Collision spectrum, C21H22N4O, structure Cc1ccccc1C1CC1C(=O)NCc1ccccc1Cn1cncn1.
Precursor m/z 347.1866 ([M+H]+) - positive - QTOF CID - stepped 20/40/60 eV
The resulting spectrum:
# +++ (> 30 %)
278.1546; 159.0810; 144.0576; 141.0704; 131.0860; 120.0811; 115.0544
# ++ (5–30 %)
91.0542
